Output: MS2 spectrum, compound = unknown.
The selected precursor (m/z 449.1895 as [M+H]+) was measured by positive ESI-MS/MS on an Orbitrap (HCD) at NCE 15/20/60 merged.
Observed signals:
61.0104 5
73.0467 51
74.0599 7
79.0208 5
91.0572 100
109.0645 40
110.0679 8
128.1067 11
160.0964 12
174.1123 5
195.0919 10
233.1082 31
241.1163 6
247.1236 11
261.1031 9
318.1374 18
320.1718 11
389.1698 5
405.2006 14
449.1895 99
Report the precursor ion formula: C25H29N2O4Si+. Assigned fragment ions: 318.1374 C20H18N2O2+, 233.1082 C16H13N2+, 73.0467 C3H9Si+. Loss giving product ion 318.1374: C5H11O2Si. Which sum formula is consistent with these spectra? C25H28N2O4Si. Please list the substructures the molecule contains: lactone; alcohol; benzene ring; pyridine. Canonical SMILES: CCC1(O)C(=O)OCc2c1cc1n(c2=O)Cc2c-1nc1ccccc1c2CC[Si](C)(C)C. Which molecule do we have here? Karenitecin.
